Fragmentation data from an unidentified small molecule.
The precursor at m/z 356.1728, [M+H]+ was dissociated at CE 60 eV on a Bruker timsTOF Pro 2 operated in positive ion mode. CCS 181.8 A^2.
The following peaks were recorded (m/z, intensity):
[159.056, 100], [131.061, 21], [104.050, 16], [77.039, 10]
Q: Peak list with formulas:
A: 159.056 C9H7N2O+, 131.061 C8H7N2+
Q: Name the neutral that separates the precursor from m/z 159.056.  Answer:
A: C9H15N3O2
Q: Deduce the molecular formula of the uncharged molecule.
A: C18H21N5O3
Q: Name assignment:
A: N-[(3S,4S)-4-[(1-ethyl-1H-pyrazol-4-yl)oxy]oxolan-3-yl]-5-methylpyrazolo[1,5-a]pyridine-3-carboxamide
Q: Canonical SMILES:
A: CCn1cc(OC2COCC2NC(=O)c2cnn3ccc(C)cc23)cn1
